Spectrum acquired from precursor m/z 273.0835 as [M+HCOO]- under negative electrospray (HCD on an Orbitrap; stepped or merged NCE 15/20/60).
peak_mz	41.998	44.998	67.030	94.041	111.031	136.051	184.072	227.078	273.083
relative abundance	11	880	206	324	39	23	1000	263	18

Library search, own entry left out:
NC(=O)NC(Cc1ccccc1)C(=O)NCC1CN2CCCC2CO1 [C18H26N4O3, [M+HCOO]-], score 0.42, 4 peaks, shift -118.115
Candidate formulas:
C10H19Cl2F (+2.2 ppm), C8H12N4O4 (-2.4 ppm), C7H16O8 (+3.4 ppm), C9H13FN4S (+3.5 ppm), C8H18ClFN2S (-4.5 ppm); 6 CHNOPSFCl formulas within 5 ppm
Give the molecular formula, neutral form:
C8H12N4O4
What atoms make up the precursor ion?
C9H13N4O6-
Connectivity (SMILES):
O1C(CO)C(O)CC1n1cnc(N)nc1=O
What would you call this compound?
Decitabine
